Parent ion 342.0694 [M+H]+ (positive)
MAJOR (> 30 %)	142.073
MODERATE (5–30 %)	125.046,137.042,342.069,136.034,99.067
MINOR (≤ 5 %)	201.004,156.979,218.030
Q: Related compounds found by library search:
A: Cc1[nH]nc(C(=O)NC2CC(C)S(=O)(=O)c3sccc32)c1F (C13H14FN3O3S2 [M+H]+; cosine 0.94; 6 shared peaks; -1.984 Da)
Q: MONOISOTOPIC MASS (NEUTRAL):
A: 341.0616
Q: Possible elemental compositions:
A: C10H16ClN3O8 (-1.4 ppm), C12H15N5O3S2 (+1.4 ppm), C9H13F2N5O5S (+4.6 ppm), C22H9F2NO (-9.1 ppm); 103 CHNOPSFCl formulas within 10 ppm
Q: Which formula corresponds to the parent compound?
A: C12H15N5O3S2
Q: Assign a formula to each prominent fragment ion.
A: 142.073 C4H8N5O+, 137.042 C8H9S+, 125.046 C4H5N4O+
Q: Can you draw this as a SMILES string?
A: CC1CC(NC(=O)Nc2cn(C)nn2)c2ccsc2S1(=O)=O
Q: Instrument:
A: Bruker timsTOF Pro 2
Q: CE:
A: 20 eV
Q: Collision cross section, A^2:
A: 170.8
